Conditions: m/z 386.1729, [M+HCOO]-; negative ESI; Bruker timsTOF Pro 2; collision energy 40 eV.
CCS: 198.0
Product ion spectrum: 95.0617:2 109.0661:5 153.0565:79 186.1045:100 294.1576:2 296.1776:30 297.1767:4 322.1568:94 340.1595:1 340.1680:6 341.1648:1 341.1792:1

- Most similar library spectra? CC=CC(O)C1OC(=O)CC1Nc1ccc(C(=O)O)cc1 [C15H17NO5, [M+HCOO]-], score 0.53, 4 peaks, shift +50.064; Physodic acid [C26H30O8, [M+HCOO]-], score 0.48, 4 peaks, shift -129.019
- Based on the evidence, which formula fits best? C19H23N3O3
- Elemental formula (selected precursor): C20H24N3O5-
- Exercise: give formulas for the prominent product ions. 322.1568 C19H20N3O2-, 186.1045 C11H12N3-, 153.0565 C8H9O3-
- For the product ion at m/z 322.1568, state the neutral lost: CH4O3
- Identify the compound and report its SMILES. Cc1cc(C)n(-c2cccc(NC(=O)C3CCC(C(=O)O)CC3)c2)n1
- What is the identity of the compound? (1r,4r)-4-{[3-(3,5-dimethyl-1H-pyrazol-1-yl)phenyl]carbamoyl}cyclohexane-1-carboxylic acid
